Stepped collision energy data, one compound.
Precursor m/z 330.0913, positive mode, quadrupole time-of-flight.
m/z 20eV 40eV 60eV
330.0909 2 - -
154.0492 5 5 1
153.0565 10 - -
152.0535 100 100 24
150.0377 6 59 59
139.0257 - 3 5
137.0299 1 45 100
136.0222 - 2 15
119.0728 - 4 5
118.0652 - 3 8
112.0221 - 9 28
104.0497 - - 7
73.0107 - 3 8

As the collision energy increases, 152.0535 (C8H10NS+) gives way to 137.0299 (C7H7NS+) as the dominant ion.
ADDUCT	[M+H]+
FRAGMENTS	152.0535 C8H10NS+, 150.0377 C8H8NS+, 137.0299 C7H7NS+, 136.0222 C7H6NS+, 112.0221 C5H6NS+
FORMULA	C16H15N3O3S
SMILES	Cc1cnc(C(NC(=O)c2cc(-c3ccco3)on2)C2CC2)s1
NAME	N-[cyclopropyl(5-methyl-1,3-thiazol-2-yl)methyl]-5-(furan-2-yl)-1,2-oxazole-3-carboxamide
